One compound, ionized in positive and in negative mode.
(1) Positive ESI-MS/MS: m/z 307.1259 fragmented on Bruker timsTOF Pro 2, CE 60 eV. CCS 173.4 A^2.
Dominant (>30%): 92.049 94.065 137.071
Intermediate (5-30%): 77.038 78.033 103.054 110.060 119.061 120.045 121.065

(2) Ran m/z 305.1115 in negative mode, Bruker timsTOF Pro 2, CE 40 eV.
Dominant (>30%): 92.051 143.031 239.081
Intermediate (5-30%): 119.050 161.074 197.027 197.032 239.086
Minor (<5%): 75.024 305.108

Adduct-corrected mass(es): 306.1186 from 307.1259 as [M+H]+, 306.1188 from 305.1115 as [M-H]-.
FORMULA: C16H16F2N2O2
FRAGMENTS: from the [M-H]- precursor, 239.081 C14H11N2O2-; 143.031 C7H5F2O-; 119.050 C8H7O-; 75.024 C6H3-
SMILES: Cc1ccc(C(=O)NC(C)c2ccc(OC(F)F)cc2)cn1
